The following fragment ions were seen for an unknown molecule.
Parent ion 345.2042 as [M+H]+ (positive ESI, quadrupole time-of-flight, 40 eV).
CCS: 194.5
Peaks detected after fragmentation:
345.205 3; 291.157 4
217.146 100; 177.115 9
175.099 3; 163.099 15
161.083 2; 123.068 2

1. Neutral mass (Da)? 344.1961
2. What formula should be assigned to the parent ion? C17H25N6O2+
3. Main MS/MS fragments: 291.157 C13H19N6O2+; 217.146 C12H17N4+; 177.115 C9H13N4+; 163.099 C8H11N4+
4. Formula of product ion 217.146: C12H17N4+
5. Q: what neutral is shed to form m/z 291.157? C4H6
6. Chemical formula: C17H24N6O2
7. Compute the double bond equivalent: 9
8. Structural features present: alcohol; aniline nitrogen; pyrrolidine; pyrazole; pyrimidine
9. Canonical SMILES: n1cc(OC2CN(c3cc(NCC4CC4)ncn3)CC2O)cn1CC
10. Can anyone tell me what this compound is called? (3R,4R)-1-{6-[(cyclopropylmethyl)amino]pyrimidin-4-yl}-4-[(1-ethyl-1H-pyrazol-4-yl)oxy]pyrrolidin-3-ol
